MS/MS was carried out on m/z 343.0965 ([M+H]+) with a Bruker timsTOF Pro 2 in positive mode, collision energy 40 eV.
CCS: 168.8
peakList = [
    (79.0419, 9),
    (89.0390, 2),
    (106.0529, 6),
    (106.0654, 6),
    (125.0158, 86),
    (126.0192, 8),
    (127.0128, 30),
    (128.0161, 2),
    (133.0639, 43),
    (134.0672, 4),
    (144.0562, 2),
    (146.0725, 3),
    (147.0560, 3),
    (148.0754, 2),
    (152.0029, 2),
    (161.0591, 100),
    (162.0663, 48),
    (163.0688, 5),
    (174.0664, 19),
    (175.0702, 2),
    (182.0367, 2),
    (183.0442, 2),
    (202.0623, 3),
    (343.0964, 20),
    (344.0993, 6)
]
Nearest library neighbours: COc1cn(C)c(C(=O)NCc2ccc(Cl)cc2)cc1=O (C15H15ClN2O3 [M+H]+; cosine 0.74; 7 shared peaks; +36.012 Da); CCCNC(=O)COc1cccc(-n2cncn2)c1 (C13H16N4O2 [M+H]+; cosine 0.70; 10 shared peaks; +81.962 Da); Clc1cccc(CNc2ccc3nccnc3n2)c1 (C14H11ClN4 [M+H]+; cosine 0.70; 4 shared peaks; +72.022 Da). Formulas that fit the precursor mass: C8H17F3N2O9 (+1.8 ppm), C9H13F3N6O5 (-2.1 ppm), C17H15ClN4O2 (+2.5 ppm), C23H15FS (+4.0 ppm), C12H20F6S2 (-5.4 ppm); 102 CHNOPSFCl formulas within 10 ppm. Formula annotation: C17H15ClN4O2. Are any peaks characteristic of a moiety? 125.0158 = chlorobenzyl. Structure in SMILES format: O=C(COc1cccc(-n2cncn2)c1)NCc1ccc(Cl)cc1. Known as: N-[(4-chlorophenyl)methyl]-2-[3-(1H-1,2,4-triazol-1-yl)phenoxy]acetamide.
